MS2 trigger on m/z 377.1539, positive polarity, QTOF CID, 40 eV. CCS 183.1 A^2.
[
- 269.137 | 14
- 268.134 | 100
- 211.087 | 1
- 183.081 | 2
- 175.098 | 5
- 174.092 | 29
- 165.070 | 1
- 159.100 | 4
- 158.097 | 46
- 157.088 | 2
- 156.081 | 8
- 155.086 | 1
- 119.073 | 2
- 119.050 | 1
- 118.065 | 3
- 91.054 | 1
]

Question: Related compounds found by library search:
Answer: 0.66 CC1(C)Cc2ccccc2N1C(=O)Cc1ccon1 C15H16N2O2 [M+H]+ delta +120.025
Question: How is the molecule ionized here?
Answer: [M+H]+
Question: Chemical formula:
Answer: C19H24N2O4S
Question: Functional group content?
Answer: alcohol, tertiary amine, sulfonamide, benzene ring, pyrrolidine
Question: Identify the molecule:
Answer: rac-(3R,4R)-1-{4-[(dimethylamino)methyl]benzenesulfonyl}-4-phenoxypyrrolidin-3-ol
Question: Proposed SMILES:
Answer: CN(C)Cc1ccc(S(=O)(=O)N2CC(O)C(Oc3ccccc3)C2)cc1
